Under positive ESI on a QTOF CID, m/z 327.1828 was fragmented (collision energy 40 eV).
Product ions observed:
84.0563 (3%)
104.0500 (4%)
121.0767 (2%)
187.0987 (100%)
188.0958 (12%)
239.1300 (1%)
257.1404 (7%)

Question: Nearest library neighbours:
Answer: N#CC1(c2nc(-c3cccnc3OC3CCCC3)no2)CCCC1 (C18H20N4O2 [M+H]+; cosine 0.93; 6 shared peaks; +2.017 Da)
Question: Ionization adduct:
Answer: [M+H]+
Question: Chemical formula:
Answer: C18H22N4O2
Question: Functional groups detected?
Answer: amide, benzene ring, pyrimidine
Question: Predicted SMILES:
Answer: CCCC(=O)Nc1cc(NC(=O)CCC)nc(-c2ccccc2)n1
